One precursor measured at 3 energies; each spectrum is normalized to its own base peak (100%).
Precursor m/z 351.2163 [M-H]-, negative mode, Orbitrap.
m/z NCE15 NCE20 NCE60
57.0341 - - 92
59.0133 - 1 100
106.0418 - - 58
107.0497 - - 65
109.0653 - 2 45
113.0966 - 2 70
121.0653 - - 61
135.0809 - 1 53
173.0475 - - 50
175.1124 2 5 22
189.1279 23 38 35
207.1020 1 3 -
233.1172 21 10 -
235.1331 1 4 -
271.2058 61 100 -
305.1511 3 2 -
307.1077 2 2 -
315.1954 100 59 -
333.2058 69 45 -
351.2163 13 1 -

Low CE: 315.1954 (C20H27O3-) most intense. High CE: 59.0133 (C2H3O2-) most intense.
Deduce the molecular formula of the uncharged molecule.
C20H32O5
Chemical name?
Prostaglandin E2
In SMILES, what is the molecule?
CCCCCC(O)C=CC1C(O)CC(=O)C1CC=CCCCC(=O)O
